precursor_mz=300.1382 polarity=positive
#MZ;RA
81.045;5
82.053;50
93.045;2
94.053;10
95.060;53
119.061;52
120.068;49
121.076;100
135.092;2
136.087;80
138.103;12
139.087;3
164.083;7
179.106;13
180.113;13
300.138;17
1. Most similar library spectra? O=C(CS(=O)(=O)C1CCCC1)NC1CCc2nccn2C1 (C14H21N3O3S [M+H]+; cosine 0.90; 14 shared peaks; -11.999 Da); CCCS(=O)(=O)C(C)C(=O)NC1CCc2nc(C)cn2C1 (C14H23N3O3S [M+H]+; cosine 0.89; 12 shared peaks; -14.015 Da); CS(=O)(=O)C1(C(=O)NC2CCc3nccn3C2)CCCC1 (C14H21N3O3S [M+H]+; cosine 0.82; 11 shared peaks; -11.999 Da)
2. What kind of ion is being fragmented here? [M+H]+
3. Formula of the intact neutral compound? C13H21N3O3S
4. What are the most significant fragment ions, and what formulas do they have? 136.087 C7H10N3+; 121.076 C7H9N2+; 95.060 C5H7N2+
5. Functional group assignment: amide; sulfone; imidazole
6. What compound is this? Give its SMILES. n12ccnc1CCC(NC(=O)CS(=O)(=O)CC(C)C)C2
7. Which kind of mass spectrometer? Bruker timsTOF Pro 2
8. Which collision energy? 40 eV
9. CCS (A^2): 164.8
